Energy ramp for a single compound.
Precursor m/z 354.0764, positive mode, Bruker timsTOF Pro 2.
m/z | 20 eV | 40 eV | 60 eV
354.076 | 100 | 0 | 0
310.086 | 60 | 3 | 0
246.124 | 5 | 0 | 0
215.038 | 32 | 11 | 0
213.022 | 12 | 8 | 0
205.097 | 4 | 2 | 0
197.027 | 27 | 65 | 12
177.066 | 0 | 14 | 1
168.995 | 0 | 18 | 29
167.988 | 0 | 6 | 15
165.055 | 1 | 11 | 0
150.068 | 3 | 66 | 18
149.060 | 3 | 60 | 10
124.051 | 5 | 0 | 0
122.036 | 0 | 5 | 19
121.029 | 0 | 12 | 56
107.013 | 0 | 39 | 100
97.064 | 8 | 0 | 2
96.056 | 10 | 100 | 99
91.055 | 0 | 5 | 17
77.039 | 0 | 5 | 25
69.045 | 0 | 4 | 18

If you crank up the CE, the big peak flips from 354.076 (C14H16N3O6S+) to 107.013 (C6H3O2+).
1. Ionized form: [M+H]+
2. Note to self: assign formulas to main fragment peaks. 310.086 C13H16N3O4S+; 215.038 C9H11O4S+; 213.022 C9H9O4S+; 197.027 C9H9O3S+; 168.995 C7H5O3S+; 167.988 C5H2N3O2S+; 149.060 C9H9O2+; 122.036 C5H4N3O+
3. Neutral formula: C14H15N3O6S
4. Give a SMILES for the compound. Cn1ncc(NS(=O)(=O)c2ccc3c(c2)OCCCO3)c1C(=O)O
